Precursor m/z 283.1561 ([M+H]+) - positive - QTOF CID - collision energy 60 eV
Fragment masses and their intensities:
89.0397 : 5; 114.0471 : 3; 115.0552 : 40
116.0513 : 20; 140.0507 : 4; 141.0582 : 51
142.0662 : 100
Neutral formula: C16H18N4O
Q: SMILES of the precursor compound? CCCCc1nnc(NCc2cccc3cccnc23)o1
